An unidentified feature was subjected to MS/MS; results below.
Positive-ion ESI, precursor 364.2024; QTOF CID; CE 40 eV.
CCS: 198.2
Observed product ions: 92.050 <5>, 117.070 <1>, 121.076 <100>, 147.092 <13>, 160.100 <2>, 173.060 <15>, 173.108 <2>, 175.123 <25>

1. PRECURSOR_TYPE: [M+H]+
2. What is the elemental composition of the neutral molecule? C22H25N3O2
3. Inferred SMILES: Cc1ccc(N2CCC(NC(=O)c3cc4cc(C)c(C)cc4o3)CC2)nc1
